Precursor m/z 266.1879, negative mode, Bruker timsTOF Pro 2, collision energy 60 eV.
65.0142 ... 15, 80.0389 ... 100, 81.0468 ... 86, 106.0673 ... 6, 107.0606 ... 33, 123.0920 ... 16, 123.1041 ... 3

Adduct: [M-H]-
Formula: C14H25N3O2
Smiles: CCCC(C)(O)CNC(=O)c1cc(CC(C)C)n[nH]1
